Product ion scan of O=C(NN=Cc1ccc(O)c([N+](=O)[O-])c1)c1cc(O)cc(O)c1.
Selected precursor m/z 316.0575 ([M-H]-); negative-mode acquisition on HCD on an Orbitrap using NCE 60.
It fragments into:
41.998 ... 17
105.021 ... 59
133.016 ... 43
135.032 ... 23
138.020 ... 13
163.014 ... 100
165.030 ... 40
